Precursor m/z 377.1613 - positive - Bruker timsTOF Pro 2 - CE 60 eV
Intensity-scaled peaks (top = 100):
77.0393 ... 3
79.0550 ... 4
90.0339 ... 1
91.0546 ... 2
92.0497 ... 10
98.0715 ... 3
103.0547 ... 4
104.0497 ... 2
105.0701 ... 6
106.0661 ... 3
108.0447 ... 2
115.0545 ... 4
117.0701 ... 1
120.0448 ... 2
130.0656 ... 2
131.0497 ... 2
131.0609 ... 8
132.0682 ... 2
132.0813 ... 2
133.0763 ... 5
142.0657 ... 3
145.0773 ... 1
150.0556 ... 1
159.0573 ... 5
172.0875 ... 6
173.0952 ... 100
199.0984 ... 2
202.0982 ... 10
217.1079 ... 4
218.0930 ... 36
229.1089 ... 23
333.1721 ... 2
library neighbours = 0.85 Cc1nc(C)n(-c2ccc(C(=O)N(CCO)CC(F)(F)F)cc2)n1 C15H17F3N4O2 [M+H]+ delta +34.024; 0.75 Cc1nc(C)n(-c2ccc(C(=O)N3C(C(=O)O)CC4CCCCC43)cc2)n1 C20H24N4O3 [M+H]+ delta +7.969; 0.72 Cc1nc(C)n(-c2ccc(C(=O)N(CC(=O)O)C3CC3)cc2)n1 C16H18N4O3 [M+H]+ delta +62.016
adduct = [M+H]+
formula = C21H20N4O3
rdbe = 14
name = 2-[4-(3,5-dimethyl-1H-1,2,4-triazol-1-yl)benzoyl]-1,2,3,4-tetrahydroisoquinoline-3-carboxylic acid
smiles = Cc1nc(C)n(-c2ccc(C(=O)N3Cc4ccccc4CC3C(=O)O)cc2)n1
